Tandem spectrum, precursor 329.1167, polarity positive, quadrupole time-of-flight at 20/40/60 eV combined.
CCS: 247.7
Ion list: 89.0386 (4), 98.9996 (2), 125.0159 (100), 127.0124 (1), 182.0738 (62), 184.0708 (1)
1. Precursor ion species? [M+H]+
2. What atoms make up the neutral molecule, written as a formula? C17H17ClN4O
3. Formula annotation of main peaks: 182.0738 C10H13ClN+, 125.0159 C7H6Cl+, 89.0386 C7H5+
4. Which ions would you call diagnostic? 125.0159 = chlorobenzyl
5. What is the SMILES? CCN(Cc1cccc(Cl)c1)Cc1nc(-c2ccccn2)no1
